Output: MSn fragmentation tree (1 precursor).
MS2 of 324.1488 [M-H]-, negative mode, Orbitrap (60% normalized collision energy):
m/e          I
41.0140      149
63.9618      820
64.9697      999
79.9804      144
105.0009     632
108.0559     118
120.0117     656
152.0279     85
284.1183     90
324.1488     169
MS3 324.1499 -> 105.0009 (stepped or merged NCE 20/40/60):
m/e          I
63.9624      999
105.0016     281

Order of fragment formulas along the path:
C14H22N5O2S- -(C11H17N5)-> C3H5O2S-
FORMULA: C14H23N5O2S
NAME: N-[1-({5H,6H,7H-pyrrolo[2,1-c][1,2,4]triazol-3-yl}methyl)piperidin-3-yl]cyclopropanesulfonamide
SMILES: O=S(=O)(NC1CCCN(Cc2nnc3n2CCC3)C1)C1CC1
